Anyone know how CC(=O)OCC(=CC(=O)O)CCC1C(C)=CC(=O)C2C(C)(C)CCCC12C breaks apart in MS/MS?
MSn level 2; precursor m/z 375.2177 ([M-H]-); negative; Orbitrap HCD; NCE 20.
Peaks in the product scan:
            mz  rel. int. [%]            ion
        59.014            100        C2H3O2-
        71.050             10         C4H7O-
        95.050             23         C6H7O-
        97.030              6        C5H5O2-
       101.061             15        C5H9O2-
       113.061             82        C6H9O2-
       115.040             10        C5H7O3-
       157.051             30        C7H9O4-
       205.159             56       C14H21O-
       217.159             10       C15H21O-
       219.175              5       C15H23O-
       271.205              7       C19H27O-
       289.216             33      C19H29O2-
       313.216              9      C21H29O2-
       315.195              9      C20H27O3-
       331.226             20      C21H31O3-
       333.205              7      C20H29O4-
       375.215             67      C22H31O5-
